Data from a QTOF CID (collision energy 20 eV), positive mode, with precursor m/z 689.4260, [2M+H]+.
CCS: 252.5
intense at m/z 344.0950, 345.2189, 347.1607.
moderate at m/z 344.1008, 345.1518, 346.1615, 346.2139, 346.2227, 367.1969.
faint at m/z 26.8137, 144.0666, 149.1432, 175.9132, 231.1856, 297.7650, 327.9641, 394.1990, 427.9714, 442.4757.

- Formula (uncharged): C20H28N2O3
- Write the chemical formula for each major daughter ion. 345.2189 C20H29N2O3+, 231.1856 C15H23N2+
- Deduced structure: c1cccc(C2CCCN2C(=O)NCC2CCOC2C(=C)C)c1OC
- Known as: 2-(2-methoxyphenyl)-N-{[2-(prop-1-en-2-yl)oxolan-3-yl]methyl}pyrrolidine-1-carboxamide
